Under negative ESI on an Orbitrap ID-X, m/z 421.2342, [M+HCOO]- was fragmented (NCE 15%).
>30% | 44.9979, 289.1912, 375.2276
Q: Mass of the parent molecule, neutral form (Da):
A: 376.2362
Q: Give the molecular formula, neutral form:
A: C21H32N2O4
Q: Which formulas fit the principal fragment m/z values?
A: 375.2276 C21H31N2O4-; 289.1912 C17H25N2O2-; 44.9979 CHO2-
Q: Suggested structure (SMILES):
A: COC(=O)CCNC(=O)C(CC(C)C)NC(=O)c1ccc(C(C)(C)C)cc1
